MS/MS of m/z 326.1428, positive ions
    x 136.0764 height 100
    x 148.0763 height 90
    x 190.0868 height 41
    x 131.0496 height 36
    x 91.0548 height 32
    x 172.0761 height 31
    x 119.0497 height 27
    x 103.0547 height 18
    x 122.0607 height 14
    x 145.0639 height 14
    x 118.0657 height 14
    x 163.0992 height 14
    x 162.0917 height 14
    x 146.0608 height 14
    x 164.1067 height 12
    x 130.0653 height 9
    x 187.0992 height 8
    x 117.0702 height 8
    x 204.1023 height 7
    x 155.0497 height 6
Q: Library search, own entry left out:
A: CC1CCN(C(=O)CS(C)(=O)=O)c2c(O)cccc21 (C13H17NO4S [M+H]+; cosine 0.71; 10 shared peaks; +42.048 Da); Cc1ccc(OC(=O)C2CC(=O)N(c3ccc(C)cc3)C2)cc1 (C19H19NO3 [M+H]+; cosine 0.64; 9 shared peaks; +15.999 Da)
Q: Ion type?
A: [M+H]+
Q: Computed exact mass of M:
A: 325.1348
Q: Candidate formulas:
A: C16H23NO4S (+2.3 ppm), C11H21ClF5N3 (+3.4 ppm), C12H22F2N3O3P (-3.6 ppm), C11H21F2N5O2S (-8.9 ppm); 38 CHNOPSFCl formulas within 10 ppm
Q: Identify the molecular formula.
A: C16H23NO4S
Q: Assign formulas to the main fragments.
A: 190.0868 C11H12NO2+, 172.0761 C11H10NO+, 148.0763 C9H10NO+, 136.0764 C8H10NO+, 131.0496 C9H7O+, 119.0497 C8H7O+, 103.0547 C8H7+, 91.0548 C7H7+
Q: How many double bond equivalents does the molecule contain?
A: 6
Q: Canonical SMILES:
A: O=C(CS(=O)(=O)CC(C)C)N1CCC(C)c2cccc(O)c21
Q: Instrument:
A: Bruker timsTOF Pro 2
Q: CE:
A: 60 eV
Q: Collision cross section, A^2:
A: 172.6
